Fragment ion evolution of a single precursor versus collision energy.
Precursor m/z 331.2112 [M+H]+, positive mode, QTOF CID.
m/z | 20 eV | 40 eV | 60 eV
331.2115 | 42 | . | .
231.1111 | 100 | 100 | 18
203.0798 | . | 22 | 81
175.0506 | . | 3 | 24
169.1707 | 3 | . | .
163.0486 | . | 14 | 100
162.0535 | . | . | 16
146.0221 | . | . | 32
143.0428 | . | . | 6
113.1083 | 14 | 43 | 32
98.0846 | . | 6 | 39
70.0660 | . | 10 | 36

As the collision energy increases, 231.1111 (C11H14F3N2+) gives way to 163.0486 (C6H6F3N2+) as the dominant ion.
Fragments	231.1111 C11H14F3N2+; 203.0798 C9H10F3N2+; 163.0486 C6H6F3N2+; 146.0221 C6H3F3N+; 113.1083 C6H13N2+; 98.0846 C5H10N2+; 70.0660 C4H8N+
Formula	C16H25F3N4
Smiles	N1(CCC(C)(C)Nc2ccc(C(F)(F)F)cn2)CCN(C)CC1
Name	N-[2-methyl-4-(4-methylpiperazin-1-yl)butan-2-yl]-5-(trifluoromethyl)pyridin-2-amine
